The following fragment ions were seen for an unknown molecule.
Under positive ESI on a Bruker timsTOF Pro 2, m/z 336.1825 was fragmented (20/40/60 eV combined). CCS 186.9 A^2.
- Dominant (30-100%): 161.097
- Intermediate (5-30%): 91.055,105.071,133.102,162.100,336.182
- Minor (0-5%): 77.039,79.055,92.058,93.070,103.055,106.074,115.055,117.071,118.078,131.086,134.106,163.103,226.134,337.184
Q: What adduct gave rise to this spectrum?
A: [M+H]+
Q: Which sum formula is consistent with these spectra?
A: C19H21N5O
Q: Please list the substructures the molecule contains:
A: amide, benzene ring, pyrazole
Q: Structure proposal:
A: Cc1ccc(-n2nccc2NC(=O)c2cccc(C(C)(C)C)c2)nn1
